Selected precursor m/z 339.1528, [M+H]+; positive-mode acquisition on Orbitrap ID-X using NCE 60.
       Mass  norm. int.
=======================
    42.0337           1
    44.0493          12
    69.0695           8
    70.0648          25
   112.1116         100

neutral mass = 338.1453
formula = C20H22N2OS
groups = amide, tertiary amine, benzene ring, piperidine
smiles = c1ccc2c(c1)N(C(=O)CN1CCC(C)CC1)c1ccccc1S2
name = 10-[(4-methyl-1-piperidinyl)acetyl]-10H-phenothiazine
